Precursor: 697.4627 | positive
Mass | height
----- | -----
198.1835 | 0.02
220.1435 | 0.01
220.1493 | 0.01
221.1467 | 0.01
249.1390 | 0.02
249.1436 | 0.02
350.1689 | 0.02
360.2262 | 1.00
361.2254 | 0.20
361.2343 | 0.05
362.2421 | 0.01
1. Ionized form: [2M+Na]+
2. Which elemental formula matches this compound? C18H31N3O3
3. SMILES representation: CN1CCN(C2CCN(C(=O)C(O)C3CCCCC3)CC2)C(=O)C1
4. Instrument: Bruker timsTOF Pro 2
5. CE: 60 eV
6. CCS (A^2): 271.2
